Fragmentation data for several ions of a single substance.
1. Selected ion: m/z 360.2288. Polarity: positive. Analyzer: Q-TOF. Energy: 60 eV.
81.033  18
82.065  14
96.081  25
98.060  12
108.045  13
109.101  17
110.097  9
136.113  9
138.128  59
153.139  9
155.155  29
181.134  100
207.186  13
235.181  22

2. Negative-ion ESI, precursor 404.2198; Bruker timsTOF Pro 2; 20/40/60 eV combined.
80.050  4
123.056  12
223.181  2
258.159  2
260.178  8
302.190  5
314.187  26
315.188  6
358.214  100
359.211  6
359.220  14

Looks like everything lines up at 359.2215 from 360.2288 as [M+H]+; 359.2216 from 404.2198 as [M+HCOO]- neutral.
formula: C20H29N3O3
fragments: from the [M+H]+ precursor, 235.181 C14H23N2O+, 181.134 C10H17N2O+, 155.155 C9H19N2+, 138.128 C9H16N+, 96.081 C6H10N+
smiles: Cc1cc[nH]c1C(=O)N1CCC2(CC1)CC(C)N(C(=O)C1CC(O)C1)C2
